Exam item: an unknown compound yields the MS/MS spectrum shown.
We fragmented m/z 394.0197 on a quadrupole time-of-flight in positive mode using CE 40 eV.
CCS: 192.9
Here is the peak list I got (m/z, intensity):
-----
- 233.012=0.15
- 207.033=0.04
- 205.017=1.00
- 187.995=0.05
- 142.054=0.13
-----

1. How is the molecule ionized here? [M+H]+
2. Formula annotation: C15H12ClN5O2S2
3. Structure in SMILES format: CCSc1nnc(NC(=O)c2nn(-c3cccc(Cl)c3)ccc2=O)s1
